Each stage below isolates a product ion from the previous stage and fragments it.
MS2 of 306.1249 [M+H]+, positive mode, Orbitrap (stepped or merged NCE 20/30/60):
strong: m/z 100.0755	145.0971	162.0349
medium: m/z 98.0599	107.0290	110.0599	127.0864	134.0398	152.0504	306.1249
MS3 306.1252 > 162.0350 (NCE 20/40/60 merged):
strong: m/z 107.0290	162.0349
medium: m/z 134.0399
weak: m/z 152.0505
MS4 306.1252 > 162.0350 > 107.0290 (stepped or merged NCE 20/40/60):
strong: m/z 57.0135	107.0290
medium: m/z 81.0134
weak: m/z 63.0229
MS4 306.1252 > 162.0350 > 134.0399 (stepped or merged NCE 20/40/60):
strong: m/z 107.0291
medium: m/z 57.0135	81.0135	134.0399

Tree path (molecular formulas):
C15H17FN3O3+ -(C6H12N2O2)-> C9H5FNO+ -(C2HNO)-> C7H4F+
C15H17FN3O3+ -(C6H12N2O2)-> C9H5FNO+ -(CO)-> C8H5FN+
Q: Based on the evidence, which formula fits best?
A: C15H16FN3O3
Q: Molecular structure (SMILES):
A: NC(=O)C1(O)CCN(C(=O)c2cc3c(F)cccc3[nH]2)CC1
